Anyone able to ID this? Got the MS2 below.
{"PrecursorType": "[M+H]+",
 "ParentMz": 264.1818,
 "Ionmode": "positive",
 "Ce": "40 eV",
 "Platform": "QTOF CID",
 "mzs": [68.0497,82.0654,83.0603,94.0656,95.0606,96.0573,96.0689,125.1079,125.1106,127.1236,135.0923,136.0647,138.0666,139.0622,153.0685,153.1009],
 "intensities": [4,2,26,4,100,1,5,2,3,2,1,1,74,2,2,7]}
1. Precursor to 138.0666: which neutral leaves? C7H14N2
2. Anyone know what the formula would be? C13H21N5O
3. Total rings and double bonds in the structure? 6
4. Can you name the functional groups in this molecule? tertiary amine; urea; pyrrolidine; imidazole
5. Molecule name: (3aR,6aS)-5-methyl-N-[(1-methyl-1H-imidazol-5-yl)methyl]-octahydropyrrolo[3,4-c]pyrrole-2-carboxamide
6. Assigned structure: C(NC(=O)N1CC2CN(C)CC2C1)c1cncn1C
